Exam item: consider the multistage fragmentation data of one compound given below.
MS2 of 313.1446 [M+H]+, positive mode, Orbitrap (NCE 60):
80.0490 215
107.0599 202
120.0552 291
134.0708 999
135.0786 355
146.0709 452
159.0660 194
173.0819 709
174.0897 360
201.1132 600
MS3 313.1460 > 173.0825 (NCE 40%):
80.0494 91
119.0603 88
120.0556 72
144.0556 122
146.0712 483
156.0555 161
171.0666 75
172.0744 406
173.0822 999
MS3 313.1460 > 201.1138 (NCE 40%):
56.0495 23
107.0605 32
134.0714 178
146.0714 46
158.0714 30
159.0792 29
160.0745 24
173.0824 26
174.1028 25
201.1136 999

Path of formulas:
C17H18FN4O+ -(C8H9FO)-> C9H9N4+
C17H18FN4O+ -(C6H5FO)-> C11H13N4+
formula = C17H17FN4O
smiles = c1cn2nc(C3CC3)cc2c(NCCOc2ccc(F)cc2)n1
